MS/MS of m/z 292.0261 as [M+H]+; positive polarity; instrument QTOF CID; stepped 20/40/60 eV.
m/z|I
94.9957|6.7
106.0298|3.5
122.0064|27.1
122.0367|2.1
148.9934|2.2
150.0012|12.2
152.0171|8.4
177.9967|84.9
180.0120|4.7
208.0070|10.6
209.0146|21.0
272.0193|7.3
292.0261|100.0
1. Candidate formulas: C6H12ClFN3O5P (+0.4 ppm), C13H6FNO6 (+3.1 ppm), C11H8F3NO3S (+3.9 ppm), C17H9NS2 (+4.1 ppm), C7H15Cl2N3O3S (-7.9 ppm); 51 CHNOPSFCl formulas within 10 ppm
2. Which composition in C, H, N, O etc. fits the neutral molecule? C11H8F3NO3S
3. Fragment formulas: 272.0193 C11H8F2NO3S+; 209.0146 C9H7NO3S+; 208.0070 C9H6NO3S+; 150.0012 C7H4NOS+; 122.0064 C6H4NS+
4. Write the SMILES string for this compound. COC(=O)c1ccc2nc(SCC(F)(F)F)oc2c1
